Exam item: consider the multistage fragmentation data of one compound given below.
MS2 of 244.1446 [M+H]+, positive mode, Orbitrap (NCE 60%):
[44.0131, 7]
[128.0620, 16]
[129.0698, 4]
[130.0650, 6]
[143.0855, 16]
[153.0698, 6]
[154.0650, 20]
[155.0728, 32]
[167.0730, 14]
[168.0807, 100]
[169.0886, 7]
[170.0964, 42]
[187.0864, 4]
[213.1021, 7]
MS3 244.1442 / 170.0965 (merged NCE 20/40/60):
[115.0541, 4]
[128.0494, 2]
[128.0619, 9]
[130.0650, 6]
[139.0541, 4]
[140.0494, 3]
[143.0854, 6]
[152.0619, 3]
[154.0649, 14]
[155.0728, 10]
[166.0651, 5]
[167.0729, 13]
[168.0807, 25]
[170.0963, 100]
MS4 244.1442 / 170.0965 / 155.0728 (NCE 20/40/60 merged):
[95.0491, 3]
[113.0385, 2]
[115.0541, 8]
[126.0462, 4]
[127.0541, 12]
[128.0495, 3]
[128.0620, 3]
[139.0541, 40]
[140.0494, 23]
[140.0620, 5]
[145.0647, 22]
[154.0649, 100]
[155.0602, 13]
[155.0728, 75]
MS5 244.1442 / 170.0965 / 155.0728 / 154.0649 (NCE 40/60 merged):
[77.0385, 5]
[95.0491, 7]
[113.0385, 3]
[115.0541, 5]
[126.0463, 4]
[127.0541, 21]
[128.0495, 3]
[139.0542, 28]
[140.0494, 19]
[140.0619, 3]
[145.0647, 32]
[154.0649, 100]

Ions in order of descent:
C14H18N3O+, minus C2H6N2O gives C12H12N+, minus CH3 gives C11H9N+, minus H gives C11H8N+
Q: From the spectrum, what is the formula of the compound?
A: C14H17N3O
Q: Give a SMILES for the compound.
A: CNC1CCc2[nH]c3ccc(C(N)=O)cc3c2C1
Q: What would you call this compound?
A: Frovatriptan
